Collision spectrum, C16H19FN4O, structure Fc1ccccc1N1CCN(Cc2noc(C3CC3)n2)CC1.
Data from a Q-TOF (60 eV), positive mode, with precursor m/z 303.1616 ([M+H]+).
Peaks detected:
strong (>30%): 95.0299 122.0410
medium (5-30%): 70.0655 75.0233 102.0346 109.0454 135.0490 150.0721 163.0675 178.0905
weak (<5%): 74.0158 77.0392 103.0552 111.0485 124.0563 130.0651 136.0564 138.0719 177.0828
CCS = 174.5
